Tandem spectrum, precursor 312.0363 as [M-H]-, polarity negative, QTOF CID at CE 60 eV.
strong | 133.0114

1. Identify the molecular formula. C13H15NO4S2
2. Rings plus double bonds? 7
3. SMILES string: CCCN(CC(=O)O)S(=O)(=O)c1csc2ccccc12
